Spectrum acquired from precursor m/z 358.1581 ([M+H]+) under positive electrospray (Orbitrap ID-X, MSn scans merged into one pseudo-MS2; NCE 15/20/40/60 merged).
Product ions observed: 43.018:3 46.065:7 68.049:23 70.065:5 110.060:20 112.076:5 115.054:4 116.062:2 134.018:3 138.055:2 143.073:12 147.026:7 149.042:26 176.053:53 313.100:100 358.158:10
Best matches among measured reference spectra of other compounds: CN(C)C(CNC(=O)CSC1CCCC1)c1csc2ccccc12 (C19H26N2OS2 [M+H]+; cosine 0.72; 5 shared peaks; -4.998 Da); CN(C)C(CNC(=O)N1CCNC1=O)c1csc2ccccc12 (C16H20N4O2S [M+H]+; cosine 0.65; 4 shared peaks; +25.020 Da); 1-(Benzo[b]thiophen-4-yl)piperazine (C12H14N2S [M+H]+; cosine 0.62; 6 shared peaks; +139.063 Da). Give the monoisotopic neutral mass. 357.1511. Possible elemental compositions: C19H23N3O2S (-0.8 ppm), C14H24ClN7S (+1.6 ppm), C27H19N (-2.6 ppm); 30 CHNOPSFCl formulas within 5 ppm. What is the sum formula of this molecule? C19H23N3O2S. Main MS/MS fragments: 313.100 C17H17N2O2S+; 176.053 C10H10NS+; 149.042 C9H9S+; 147.026 C9H7S+; 112.076 C6H10NO+; 110.060 C6H8NO+; 68.049 C4H6N+; 46.065 C2H8N+. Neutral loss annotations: C2H7N (dimethylamine or ethylamine) to 313.100. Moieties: amide, tertiary amine, benzene ring, thiophene. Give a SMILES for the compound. Cc1noc(C)c1CC(=O)NCC(c1csc2ccccc12)N(C)C.
